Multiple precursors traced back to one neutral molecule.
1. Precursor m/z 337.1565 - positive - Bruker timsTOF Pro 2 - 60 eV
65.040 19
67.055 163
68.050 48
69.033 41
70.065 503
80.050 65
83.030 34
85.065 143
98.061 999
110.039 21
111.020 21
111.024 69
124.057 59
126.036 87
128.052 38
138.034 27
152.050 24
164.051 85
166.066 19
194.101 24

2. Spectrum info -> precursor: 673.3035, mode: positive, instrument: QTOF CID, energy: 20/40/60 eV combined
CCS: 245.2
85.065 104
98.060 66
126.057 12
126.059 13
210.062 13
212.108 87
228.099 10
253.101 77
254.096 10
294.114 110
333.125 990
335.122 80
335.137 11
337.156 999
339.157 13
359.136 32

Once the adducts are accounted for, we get 336.1492 from 337.1565 as [M+H]+, 336.1481 from 673.3035 as [2M+H]+.
1. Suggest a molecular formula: C17H21FN2O4
2. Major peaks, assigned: from the [2M+H]+ precursor, 337.156 C17H22FN2O4+; 212.108 C11H15FNO2+; 98.060 C5H8NO+; 85.065 C5H9O+
3. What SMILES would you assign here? CN1CC(C(=O)Nc2cc(F)ccc2OCC2CCCO2)CC1=O
